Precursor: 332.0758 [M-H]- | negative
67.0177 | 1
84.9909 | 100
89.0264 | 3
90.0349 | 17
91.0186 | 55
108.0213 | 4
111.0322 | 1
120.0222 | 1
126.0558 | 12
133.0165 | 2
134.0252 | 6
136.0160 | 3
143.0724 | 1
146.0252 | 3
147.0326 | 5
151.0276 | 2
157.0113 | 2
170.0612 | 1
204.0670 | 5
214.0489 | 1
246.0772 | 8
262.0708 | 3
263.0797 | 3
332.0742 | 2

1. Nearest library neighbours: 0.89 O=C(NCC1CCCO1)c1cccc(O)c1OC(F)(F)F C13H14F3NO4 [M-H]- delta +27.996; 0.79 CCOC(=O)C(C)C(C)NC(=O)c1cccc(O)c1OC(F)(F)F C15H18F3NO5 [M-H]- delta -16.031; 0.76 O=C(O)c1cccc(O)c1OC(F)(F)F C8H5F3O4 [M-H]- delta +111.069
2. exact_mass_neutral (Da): 333.0824
3. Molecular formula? C14H14F3NO5
4. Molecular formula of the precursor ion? C14H13F3NO5-
5. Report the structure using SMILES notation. COC(=O)C1(CNC(=O)c2cccc(O)c2OC(F)(F)F)CC1
6. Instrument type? Bruker timsTOF Pro 2
7. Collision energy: 40 eV
8. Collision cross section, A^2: 169.9
